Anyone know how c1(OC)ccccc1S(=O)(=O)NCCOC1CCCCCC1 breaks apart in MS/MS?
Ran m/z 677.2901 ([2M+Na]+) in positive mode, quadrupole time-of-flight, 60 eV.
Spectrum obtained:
peak_mz,RA,annotation
350.141,100,C16H25NNaO4S+
189.146,87,
146.099,74,
214.110,57,
CCS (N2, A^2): 245.8
